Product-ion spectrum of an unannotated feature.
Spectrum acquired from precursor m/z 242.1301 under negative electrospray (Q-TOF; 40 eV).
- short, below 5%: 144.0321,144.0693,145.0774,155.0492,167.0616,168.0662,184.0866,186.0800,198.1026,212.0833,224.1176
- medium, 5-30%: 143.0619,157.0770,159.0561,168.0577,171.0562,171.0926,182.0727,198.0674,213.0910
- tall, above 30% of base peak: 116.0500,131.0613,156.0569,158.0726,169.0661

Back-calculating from [M-H]-, 242.1301 + 1.0073 yields a neutral mass of 243.1374 Da.
With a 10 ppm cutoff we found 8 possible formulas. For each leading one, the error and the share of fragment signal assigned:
C6H19ClFN7 -0.3 ppm, 25%
C14H17N3O +0.9 ppm, 99%
C7H14FN9 +7.2 ppm, 74%
Taking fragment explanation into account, C14H17N3O ranks highest (+0.9 ppm; RDBE 8).
Here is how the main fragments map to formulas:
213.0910 C12H11N3O-, loss of C2H5
212.0833 C12H10N3O-, loss of C2H6
198.0674 C11H8N3O-, loss of C3H8
182.0727 C11H8N3-, loss of C3H8O
168.0577 C10H6N3-, loss of C4H10O
158.0726 C9H8N3-, loss of C5H8O
156.0569 C9H6N3-, loss of C5H10O
143.0619 C9H7N2-, loss of C5H9NO
131.0613 C8H7N2-, loss of C6H9NO
Substructures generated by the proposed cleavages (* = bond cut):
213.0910 *c1ccc2ncnc(NC3(C(*)O)CC3)c2c1
212.0833 *c1ccc2ncnc(NC3(C(*)O)CC3)c2c1
182.0727 *c1ccc2ncnc(NC3(*)CC3)c2c1
158.0726 *Nc1ncnc2ccc(C)cc12
Note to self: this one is Cc1ccc2ncnc(NC3(C(C)O)CC3)c2c1, C14H17N3O.
